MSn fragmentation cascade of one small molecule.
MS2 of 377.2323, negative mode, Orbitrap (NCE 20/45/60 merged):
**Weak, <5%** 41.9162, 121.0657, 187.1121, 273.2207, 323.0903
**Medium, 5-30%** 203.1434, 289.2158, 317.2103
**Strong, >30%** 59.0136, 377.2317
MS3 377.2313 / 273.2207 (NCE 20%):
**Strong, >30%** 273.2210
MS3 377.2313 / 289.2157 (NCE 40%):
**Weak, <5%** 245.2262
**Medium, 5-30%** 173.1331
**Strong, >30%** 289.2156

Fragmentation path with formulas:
C22H33O5-, minus C3H4O4 gives C19H29O-
C22H33O5-, minus C3H4O3 gives C19H29O2-
What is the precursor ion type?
[M-H]-
Candidate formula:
C22H34O5
SMILES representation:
CC12CCC(C)C(C)(CCC(C)CC(=O)O)C1CC(=O)C=C2COC(C)=O
What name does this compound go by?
5-[5-(acetyloxymethyl)-1,2,4a-trimethyl-7-oxo-3,4,8,8a-tetrahydro-2H-naphthalen-1-yl]-3-methylpentanoic acid
